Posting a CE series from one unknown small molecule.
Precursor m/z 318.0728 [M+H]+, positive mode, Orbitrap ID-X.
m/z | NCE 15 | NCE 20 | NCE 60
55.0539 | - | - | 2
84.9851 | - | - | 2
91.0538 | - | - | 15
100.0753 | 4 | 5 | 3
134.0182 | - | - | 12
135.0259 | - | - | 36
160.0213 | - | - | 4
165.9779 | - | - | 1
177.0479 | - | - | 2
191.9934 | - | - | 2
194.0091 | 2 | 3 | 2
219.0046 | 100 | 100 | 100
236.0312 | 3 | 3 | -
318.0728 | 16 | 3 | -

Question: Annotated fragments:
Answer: 219.0046 C10H7N2S2+
Question: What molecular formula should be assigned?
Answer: C15H15N3OS2
Question: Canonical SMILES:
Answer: O=C(NC(=S)Nc1nc(-c2ccccc2)cs1)C1CCC1
Question: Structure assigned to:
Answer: N-[(4-phenyl-1,3-thiazol-2-yl)carbamothioyl]cyclobutanecarboxamide
